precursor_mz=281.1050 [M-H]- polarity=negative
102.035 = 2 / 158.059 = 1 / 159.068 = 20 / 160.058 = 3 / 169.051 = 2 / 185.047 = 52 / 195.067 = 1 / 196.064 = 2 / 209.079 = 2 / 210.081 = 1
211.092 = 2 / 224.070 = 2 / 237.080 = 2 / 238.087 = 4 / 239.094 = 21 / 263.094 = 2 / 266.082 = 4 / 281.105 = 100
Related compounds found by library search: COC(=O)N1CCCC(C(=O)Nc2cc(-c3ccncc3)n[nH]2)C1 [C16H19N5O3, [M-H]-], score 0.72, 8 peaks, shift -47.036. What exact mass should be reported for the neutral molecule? 282.1117. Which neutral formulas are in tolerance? C15H14N4O2 (+2.1 ppm), C14H19ClN2O2 (-4.4 ppm), C11H22O6S (-5.1 ppm), C7H19ClN8S (-6.8 ppm); 26 CHNOPSFCl formulas within 10 ppm. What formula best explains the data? C15H14N4O2. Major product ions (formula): 239.094 C13H11N4O-; 185.047 C9H5N4O-; 159.068 C8H7N4-. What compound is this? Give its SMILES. Cc1cc(C(=O)Nc2cc(-c3cccnc3)n[nH]2)c(C)o1. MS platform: Bruker timsTOF Pro 2. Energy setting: stepped 20/40/60 eV. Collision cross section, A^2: 170.4.
